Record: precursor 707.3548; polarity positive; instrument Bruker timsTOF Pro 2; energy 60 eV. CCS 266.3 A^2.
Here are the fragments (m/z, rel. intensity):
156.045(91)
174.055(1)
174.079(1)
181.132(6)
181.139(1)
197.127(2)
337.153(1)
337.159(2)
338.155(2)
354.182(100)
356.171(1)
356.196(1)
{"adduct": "[2M+H]+", "formula": "C20H23N3O3", "fragments": "354.182 C20H24N3O3+, 181.132 C10H17N2O+, 156.045 C10H6NO+", "smiles": "NC(=O)C1CCOC1C1CCN(C(=O)c2ccc3ncccc3c2)CC1"}
